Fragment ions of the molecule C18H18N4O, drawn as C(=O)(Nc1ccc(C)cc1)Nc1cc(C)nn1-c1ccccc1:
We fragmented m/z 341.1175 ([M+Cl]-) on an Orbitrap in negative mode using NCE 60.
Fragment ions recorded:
m/z|Intensität|Zuordnung
65.014|127|
92.051|48|C6H6N-
106.066|999|C7H8N-
172.088|973|C10H10N3-
